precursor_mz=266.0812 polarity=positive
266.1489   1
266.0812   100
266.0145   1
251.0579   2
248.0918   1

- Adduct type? [M+H]+
- Formulas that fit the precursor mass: C16H11NO3 (+0.1 ppm), C8H13ClFN5O2 (-1.0 ppm), C9H17ClN3O2P (-2.9 ppm); 13 CHNOPSFCl formulas within 5 ppm
- Neutral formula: C16H11NO3
- Structural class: Aristolactams
- Proposed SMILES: COc1cc2c3c(cc4ccccc4c3c1O)NC2=O
- Exam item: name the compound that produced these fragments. Piperolactam A
- Anyone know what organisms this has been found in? Piper longum, Houttuynia cordata, Piper sanctum, Piper auritum and others
- MS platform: Orbitrap ID-X
- CE: NCE 20
